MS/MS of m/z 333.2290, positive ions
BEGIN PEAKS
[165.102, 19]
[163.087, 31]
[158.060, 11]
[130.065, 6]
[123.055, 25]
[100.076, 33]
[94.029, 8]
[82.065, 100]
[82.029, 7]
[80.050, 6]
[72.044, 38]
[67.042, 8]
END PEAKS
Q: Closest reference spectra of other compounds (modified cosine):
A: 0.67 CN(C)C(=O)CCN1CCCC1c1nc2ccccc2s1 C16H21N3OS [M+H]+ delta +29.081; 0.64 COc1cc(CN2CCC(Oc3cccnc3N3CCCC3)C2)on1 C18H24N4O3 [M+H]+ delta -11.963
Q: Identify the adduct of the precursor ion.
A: [M+H]+
Q: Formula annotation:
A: C18H28N4O2
Q: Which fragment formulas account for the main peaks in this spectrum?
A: 165.102 C9H13N2O+, 163.087 C9H11N2O+, 158.060 C10H8NO+, 123.055 C6H7N2O+, 100.076 C5H10NO+, 82.065 C5H8N+, 72.044 C3H6NO+, 67.042 C4H5N+
Q: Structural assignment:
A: CN(C)C(=O)CCN1CCC(Oc2cccnc2N2CCCC2)C1
Q: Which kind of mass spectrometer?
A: Bruker timsTOF Pro 2
Q: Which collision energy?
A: 60 eV
Q: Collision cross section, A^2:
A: 174.7
